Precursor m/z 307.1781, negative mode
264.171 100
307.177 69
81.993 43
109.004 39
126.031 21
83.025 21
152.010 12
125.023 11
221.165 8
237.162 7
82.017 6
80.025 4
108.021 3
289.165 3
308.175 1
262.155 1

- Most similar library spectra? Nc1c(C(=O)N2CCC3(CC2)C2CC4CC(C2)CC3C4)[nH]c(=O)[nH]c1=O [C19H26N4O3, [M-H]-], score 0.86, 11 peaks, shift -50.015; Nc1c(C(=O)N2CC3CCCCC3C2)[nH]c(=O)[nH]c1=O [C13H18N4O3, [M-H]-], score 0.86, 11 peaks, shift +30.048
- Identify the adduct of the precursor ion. [M-H]-
- Which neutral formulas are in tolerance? C15H24N4O3 (+1.7 ppm), C14H28O7 (+6.1 ppm), C15H27ClF2N2 (+7.4 ppm); 14 CHNOPSFCl formulas within 10 ppm
- Determine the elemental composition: C15H24N4O3
- Translate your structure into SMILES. CC(C)CC1CCCCCN1C(=O)c1[nH]c(=O)[nH]c(=O)c1N
- Name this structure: 5-amino-6-[2-(2-methylpropyl)azepane-1-carbonyl]-1,2,3,4-tetrahydropyrimidine-2,4-dione
- Instrument: Bruker timsTOF Pro 2
- CE: 40 eV
- CCS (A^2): 173.8
